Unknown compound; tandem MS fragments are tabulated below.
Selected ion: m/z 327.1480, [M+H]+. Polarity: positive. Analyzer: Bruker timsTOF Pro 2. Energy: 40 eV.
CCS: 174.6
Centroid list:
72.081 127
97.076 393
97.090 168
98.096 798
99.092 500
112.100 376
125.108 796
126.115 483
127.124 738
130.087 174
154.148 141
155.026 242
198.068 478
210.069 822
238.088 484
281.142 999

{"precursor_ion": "C16H24ClN2O3+", "fragments": "281.142 C15H22ClN2O+, 210.069 C11H13ClNO+, 98.096 C6H12N+", "neutral_losses": "CH2O2 (formic acid (or H2O + CO)) to 281.142", "formula": "C16H23ClN2O3", "smiles": "CCC(C(=O)O)N1CCN(CCOc2ccccc2Cl)CC1"}
